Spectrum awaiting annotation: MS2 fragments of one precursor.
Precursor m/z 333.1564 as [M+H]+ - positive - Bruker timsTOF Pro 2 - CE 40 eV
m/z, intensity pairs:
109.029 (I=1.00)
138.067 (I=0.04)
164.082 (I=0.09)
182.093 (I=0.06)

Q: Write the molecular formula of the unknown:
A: C16H20N4O4
Q: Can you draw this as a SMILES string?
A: Cc1occc1C(=O)N1CCOC(CNc2nccn(C)c2=O)C1
